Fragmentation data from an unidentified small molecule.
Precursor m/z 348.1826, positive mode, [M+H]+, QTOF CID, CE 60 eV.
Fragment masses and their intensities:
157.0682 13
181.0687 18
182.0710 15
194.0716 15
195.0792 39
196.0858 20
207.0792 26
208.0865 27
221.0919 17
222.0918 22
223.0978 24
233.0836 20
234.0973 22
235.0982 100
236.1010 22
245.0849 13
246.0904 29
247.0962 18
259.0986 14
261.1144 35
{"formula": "C20H21N5O", "smiles": "CNC(=O)C1CCCN(c2cc(C)c(C#N)c3nc4ccccc4n23)C1"}
